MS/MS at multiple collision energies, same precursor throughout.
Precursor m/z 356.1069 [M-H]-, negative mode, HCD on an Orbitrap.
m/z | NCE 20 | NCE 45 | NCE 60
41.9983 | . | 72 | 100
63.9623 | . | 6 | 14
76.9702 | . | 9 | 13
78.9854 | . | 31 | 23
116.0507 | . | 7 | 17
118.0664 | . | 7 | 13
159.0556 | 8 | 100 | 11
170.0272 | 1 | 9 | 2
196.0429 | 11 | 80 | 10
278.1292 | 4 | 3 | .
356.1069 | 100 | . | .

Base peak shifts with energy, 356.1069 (C18H18N3O3S-) first, then 41.9983 (CNO-) at the top of the ramp.
Can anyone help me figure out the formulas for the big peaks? 196.0429 C9H10NO2S-, 159.0556 C9H7N2O-, 118.0664 C8H8N-, 116.0507 C8H6N-, 78.9854 CH3O2S-, 76.9702 CHO2S-, 63.9623 O2S-, 41.9983 CNO-. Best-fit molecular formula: C18H19N3O3S. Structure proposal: c1ccc(NS(C)(=O)=O)c(C(C)NC(=O)c2cccc(CC#N)c2)c1.
